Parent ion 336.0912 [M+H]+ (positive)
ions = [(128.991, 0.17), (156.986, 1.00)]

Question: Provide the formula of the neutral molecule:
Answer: C16H15ClFN3O2
Question: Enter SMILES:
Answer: O=C(c1ccc(Cl)c(F)c1)N1CCC(c2nc(C3CC3)no2)C1
Question: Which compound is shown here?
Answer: 5-[1-(4-chloro-3-fluorobenzoyl)pyrrolidin-3-yl]-3-cyclopropyl-1,2,4-oxadiazole
Question: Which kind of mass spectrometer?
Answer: Bruker timsTOF Pro 2
Question: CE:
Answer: 40 eV
Question: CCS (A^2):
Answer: 175.4
